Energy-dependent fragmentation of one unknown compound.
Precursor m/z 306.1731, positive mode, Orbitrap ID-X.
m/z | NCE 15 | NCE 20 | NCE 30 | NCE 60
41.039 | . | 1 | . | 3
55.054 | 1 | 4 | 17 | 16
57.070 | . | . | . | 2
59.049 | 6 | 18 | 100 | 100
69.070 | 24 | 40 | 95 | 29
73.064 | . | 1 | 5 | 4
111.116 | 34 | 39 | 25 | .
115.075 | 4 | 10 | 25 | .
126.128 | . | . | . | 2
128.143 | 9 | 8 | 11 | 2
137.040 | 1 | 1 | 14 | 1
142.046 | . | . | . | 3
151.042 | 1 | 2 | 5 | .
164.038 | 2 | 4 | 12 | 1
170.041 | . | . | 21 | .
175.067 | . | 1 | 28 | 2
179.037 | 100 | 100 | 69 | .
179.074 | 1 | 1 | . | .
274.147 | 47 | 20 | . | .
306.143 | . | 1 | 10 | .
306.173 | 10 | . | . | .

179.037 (C6H11O4S+) is most intense at low collision energy but is overtaken by 59.049 (C3H7O+) at high collision energy.
Adduct	[M+H]+
Fragments	274.147 C13H24NO3S+; 179.037 C6H11O4S+; 175.067 C7H13NO2S+; 164.038 C5H10NO3S+; 128.143 C8H18N+; 115.075 C6H11O2+; 111.116 C8H15+; 69.070 C5H9+
Formula	C14H27NO4S
Name	methyl 3-[(2,6-dimethylazepan-1-yl)sulfonyl]-2,2-dimethylpropanoate
Smiles	COC(=O)C(C)(C)CS(=O)(=O)N1CC(C)CCCC1C
